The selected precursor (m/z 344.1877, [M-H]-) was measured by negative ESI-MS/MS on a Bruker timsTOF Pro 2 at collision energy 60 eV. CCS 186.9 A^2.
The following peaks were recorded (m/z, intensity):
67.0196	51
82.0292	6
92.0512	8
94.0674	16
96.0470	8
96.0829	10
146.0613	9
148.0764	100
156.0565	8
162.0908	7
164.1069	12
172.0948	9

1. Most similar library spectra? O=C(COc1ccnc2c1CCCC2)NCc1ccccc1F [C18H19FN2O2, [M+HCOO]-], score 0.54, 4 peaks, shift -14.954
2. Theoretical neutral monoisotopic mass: 345.1940
3. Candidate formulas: C20H27NO4 (+2.8 ppm), C15H27F4NO3 (+6.6 ppm), C17H29ClFN3O (-9.7 ppm); 28 CHNOPSFCl formulas within 10 ppm
4. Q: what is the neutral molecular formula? C20H27NO4
5. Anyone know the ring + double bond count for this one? 8
6. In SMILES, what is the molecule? O(C)CC1(C(=O)O)CCCN(C(=O)CC2CC(c3ccccc3)C2)C1
7. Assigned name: 3-(methoxymethyl)-1-[2-(3-phenylcyclobutyl)acetyl]piperidine-3-carboxylic acid
